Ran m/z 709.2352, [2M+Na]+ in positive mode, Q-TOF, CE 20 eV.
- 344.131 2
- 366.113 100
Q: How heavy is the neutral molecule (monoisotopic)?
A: 343.1231
Q: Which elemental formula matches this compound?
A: C16H19F2NO5
